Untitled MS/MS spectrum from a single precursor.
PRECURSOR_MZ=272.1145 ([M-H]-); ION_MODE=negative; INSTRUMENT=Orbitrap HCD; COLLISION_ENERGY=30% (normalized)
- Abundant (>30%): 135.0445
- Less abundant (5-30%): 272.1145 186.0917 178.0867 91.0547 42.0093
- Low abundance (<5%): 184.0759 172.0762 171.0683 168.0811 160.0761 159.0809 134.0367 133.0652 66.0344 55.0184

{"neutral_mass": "273.1226", "precursor_ion": "C13H14N5O2-", "fragments": "186.0917 C12H12NO-, 178.0867 C10H12NO2-, 168.0811 C12H10N-, 133.0652 C9H9O-, 91.0547 C7H7-", "formula": "C13H15N5O2", "rdbe": "9", "groups": "amide; benzene ring; morpholine", "smiles": "Cc1ccc(C(=O)N2CCOC(c3nn[nH]n3)C2)cc1"}
